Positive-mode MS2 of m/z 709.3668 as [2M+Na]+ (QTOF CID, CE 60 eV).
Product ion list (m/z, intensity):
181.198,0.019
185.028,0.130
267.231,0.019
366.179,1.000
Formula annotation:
C19H25N3O3
What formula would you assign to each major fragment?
366.179 C19H25N3NaO3+
Substructures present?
amide, methoxy, benzene ring, pyrrolidine, imidazole
Molecular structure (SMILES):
CCCOc1cccc(CC(=O)N2CC(OC)CC2c2ncc[nH]2)c1
